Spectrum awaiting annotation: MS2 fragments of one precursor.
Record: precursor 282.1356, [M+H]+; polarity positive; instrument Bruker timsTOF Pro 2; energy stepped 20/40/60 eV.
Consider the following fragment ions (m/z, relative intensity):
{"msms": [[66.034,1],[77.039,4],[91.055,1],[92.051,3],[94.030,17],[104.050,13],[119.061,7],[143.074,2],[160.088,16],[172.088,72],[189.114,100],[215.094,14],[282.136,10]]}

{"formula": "C15H15N5O", "smiles": "O=C(NCCc1nc(-c2ccccc2)n[nH]1)c1ccc[nH]1"}
